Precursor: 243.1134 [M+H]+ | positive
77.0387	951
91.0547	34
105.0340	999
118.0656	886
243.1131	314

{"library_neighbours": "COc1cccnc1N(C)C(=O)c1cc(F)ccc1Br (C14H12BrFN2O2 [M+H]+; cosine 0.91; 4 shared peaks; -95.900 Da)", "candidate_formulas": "C14H14N2O2 (+2.5 ppm), C6H18N4O4S (+5.2 ppm), C9H15ClN6 (+6.0 ppm); 17 CHNOPSFCl formulas within 10 ppm", "formula": "C14H14N2O2", "fragments": "118.0656 C8H8N+; 105.0340 C7H5O+; 77.0387 C6H5+", "diagnostic_ions": "105.0340 = benzoyl; 77.0387 = phenyl", "groups": "amide; methoxy; benzene ring; pyridine", "smiles": "COc1cccc(N(C)C(=O)c2ccccc2)n1", "name": "N-(6-methoxypyridin-2-yl)-N-methylbenzamide", "instrument": "Bruker timsTOF Pro 2", "collision_energy": "20/40/60 eV combined", "ccs": "151.7"}
